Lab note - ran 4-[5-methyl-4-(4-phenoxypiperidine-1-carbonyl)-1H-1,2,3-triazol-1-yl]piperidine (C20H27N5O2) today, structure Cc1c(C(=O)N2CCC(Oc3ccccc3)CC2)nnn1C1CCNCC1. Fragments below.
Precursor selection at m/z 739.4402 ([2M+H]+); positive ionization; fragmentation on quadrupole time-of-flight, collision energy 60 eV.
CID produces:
{"moz": [370.224, 342.217, 287.150, 259.144, 233.166, 202.086, 193.109, 176.107, 176.071, 167.119, 165.103, 136.076, 133.066, 84.082, 84.045, 82.066], "RelativeIntensity": [501, 533, 999, 433, 127, 104, 265, 234, 450, 317, 594, 305, 117, 854, 121, 728], "label": ["C20H28N5O2+", "", "C15H19N4O2+", "", "", "C12H12NO2+", "C9H13N4O+", "C11H14NO+", "C10H10NO2+", "", "", "", "C9H9O+", "C5H10N+", "C4H6NO+", "C5H8N+"]}
